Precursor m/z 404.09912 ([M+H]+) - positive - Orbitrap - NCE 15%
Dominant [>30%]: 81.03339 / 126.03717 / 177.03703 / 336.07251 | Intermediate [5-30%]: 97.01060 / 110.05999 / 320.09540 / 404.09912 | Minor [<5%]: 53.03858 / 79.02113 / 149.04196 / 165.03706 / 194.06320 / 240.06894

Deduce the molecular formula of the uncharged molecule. C20H21NO4S2. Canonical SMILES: CS(=O)(=O)c1ccc(CCC(=O)N(Cc2ccsc2)Cc2ccco2)cc1.
